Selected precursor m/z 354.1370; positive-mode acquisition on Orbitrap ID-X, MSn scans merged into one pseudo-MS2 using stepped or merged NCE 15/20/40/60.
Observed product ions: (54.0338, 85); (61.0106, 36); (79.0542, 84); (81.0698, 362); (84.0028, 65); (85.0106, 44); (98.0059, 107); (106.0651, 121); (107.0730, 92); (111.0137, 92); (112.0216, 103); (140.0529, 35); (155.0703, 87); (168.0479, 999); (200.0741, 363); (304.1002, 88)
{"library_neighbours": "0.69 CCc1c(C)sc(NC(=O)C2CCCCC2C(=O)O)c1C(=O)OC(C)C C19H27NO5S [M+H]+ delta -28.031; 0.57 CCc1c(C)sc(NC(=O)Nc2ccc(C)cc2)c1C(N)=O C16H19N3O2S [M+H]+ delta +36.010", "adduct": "[M+H]+", "candidate_formulas": "C17H23NO5S (+0.1 ppm), C15H25F2NO2S2 (+0.7 ppm), C11H21F5N3O2P (+1.6 ppm), C18H24FNOS2 (+3.9 ppm), C10H21ClFN9S (-4.5 ppm); 34 CHNOPSFCl formulas within 5 ppm", "formula": "C17H23NO5S", "fragments": "200.0741 C9H14NO2S+, 168.0479 C8H10NOS+, 81.0698 C6H9+", "class": "Thiophenes / Thiophene carboxylic acids and derivatives", "groups": "carboxylic acid, ester, amide, methoxy, thiophene", "smiles": "CCCc1cc(C(=O)OC)c(NC(=O)C2CCCCC2C(=O)O)s1"}
